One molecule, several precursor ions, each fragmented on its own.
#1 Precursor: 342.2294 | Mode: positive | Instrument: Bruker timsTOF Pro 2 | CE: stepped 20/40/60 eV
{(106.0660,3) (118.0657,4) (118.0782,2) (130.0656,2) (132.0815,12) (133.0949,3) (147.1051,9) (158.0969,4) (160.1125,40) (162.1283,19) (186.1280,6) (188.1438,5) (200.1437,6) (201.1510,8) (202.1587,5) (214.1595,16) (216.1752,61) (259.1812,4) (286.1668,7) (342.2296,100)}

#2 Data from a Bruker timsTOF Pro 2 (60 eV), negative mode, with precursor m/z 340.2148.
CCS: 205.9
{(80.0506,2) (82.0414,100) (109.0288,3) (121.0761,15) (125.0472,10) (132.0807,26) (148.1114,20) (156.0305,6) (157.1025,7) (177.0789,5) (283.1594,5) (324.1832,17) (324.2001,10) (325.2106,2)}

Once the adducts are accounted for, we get 341.2221 from 342.2294 as [M+H]+, 341.2221 from 340.2148 as [M-H]-.
1. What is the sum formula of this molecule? C19H27N5O
2. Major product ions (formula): from the [M-H]- precursor, 324.1832 C18H22N5O-, 157.1025 C12H13-, 132.0807 C9H10N-, 125.0472 C4H5N4O-, 82.0414 C3H4N3-
3. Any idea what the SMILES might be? Cc1n[nH]nc1C(=O)NC1CCN(c2ccc(C(C)(C)C)cc2)CC1
